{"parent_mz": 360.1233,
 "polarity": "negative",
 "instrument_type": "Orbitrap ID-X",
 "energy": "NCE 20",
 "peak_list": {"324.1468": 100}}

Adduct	[M+Cl]-
Formula	C17H19N5O2
Groups	amide; benzene ring
Smiles	CC(C)n1nnc2ccc(NC(=O)CCn3cccc3)cc2c1=O
